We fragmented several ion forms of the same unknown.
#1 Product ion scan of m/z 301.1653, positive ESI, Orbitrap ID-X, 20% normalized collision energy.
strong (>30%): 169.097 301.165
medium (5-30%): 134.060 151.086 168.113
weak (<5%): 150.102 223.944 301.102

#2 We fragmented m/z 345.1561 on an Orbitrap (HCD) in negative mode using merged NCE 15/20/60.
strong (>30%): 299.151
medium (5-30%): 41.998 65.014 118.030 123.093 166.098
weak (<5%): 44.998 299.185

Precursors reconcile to 300.1580 from 301.1653 as [M+H]+, 300.1579 from 345.1561 as [M+HCOO]-.
Determine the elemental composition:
C16H20N4O2
Annotate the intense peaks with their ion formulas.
from the [M+H]+ precursor, 168.113 C8H14N3O+; 151.086 C8H11N2O+; 134.060 C8H8NO+
Annotation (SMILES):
COc1ccc(C=NNC(=O)c2cc(C(C)(C)C)[nH]n2)cc1
